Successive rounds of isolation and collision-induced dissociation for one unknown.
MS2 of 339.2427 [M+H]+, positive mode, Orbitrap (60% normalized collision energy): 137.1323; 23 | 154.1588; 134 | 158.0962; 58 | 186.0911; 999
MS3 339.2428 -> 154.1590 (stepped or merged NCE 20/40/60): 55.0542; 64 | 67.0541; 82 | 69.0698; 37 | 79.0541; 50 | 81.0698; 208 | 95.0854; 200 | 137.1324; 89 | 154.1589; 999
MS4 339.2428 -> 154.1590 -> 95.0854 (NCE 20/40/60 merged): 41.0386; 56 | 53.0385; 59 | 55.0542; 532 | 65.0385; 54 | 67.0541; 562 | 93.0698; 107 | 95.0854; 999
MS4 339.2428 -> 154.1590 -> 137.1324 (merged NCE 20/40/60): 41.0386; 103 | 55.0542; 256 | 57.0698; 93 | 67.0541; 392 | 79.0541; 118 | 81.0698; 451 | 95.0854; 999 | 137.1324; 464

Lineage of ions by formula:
C22H31N2O+ -(C12H11NO)-> C10H20N+ -(C3H9N)-> C7H11+
C22H31N2O+ -(C12H11NO)-> C10H20N+ -(H3N)-> C10H17+
- Identify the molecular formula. C22H30N2O
- Predicted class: Quinolines and derivatives
- Which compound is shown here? 2,8-dimethyl-3-[(1,3,3-trimethyl-6-azabicyclo[3.2.1]oct-6-yl)methyl]-4-quinolinol
- Proposed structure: c1cc(C)c2[nH]c(C)c(CN3CC4(C)CC3CC(C)(C)C4)c(=O)c2c1
